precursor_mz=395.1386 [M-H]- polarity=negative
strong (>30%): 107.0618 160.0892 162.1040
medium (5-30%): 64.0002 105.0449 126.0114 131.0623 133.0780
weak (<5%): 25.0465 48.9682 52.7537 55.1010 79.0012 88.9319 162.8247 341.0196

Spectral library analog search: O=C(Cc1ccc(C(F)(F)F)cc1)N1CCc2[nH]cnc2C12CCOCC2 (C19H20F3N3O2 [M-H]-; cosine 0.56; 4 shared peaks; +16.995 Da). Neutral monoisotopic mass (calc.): 396.1465. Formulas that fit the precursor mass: C14H28ClF3N2O3S (-0.6 ppm), C18H31ClFO2PS (+1.0 ppm), C20H21ClN6O (-1.7 ppm), C19H25ClF4O2 (-5.2 ppm), C24H25ClO3 (-8.4 ppm); 135 CHNOPSFCl formulas within 10 ppm. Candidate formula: C20H21ClN6O. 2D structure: Cc1cc(NC(=O)N2CCC(c3ccncn3)CC2)nn1-c1ccc(Cl)cc1. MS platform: Bruker timsTOF Pro 2. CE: 60 eV. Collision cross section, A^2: 208.6.
